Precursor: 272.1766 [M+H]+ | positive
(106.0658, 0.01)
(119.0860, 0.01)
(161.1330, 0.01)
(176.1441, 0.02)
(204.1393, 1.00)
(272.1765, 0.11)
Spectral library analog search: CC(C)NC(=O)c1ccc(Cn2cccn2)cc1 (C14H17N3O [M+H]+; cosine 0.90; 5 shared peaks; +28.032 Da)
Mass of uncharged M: 271.1685
Possible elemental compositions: C13H22FN3O2 (-1.0 ppm), C8H23ClFN7 (+2.1 ppm), C16H21N3O (+3.2 ppm), C15H26ClNO (-3.6 ppm), C13H25N3OS (-9.3 ppm); 9 CHNOPSFCl formulas within 10 ppm
Formula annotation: C16H21N3O
Parent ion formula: C16H22N3O+
Annotated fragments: 204.1393 C13H18NO+
2D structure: CCC(CC)C(=O)Nc1cccc(Cn2cccn2)c1
Instrument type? Bruker timsTOF Pro 2
Collision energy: 20 eV
Collision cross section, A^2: 163.8
